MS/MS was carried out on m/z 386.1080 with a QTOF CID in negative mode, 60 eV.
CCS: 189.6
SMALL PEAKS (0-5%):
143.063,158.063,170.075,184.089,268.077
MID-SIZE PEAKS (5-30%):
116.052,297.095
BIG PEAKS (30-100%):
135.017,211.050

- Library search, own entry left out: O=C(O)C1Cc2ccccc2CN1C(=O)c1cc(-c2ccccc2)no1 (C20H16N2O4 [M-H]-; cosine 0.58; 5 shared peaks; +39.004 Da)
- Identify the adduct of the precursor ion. [M+HCOO]-
- Formula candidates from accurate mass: C14H14F3N5O2 (-0.5 ppm), C11H15F4N5O3 (-3.8 ppm), C17H21F2NS2 (+4.2 ppm), C8H16F5N5O4 (-7.2 ppm); 65 CHNOPSFCl formulas within 10 ppm
- Provide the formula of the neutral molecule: C14H14F3N5O2
- Precursor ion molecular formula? C15H15F3N5O4-
- Main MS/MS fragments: 211.050 C10H6F3N2-, 135.017 C4H2F3N2-
- Identified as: 2-(carbamoylamino)-N-({4-[3-(trifluoromethyl)-1H-pyrazol-1-yl]phenyl}methyl)acetamide
- Annotated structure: NC(=O)NCC(=O)NCc1ccc(-n2ccc(C(F)(F)F)n2)cc1
